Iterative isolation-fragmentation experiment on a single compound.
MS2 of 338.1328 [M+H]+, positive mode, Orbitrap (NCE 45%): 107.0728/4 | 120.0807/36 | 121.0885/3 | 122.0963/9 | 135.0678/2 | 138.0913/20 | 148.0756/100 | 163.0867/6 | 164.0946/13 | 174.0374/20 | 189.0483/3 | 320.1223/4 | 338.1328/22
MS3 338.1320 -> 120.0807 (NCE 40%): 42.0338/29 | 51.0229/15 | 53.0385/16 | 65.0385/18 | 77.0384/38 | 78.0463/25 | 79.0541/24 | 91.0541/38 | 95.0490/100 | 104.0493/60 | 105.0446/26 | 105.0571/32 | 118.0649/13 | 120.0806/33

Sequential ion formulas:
C19H20N3OS+ -(C11H10N2OS)-> C8H10N+
formula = C19H19N3OS
smiles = CN(C)c1cccc(C(=O)NCc2cncc(-c3cccs3)c2)c1
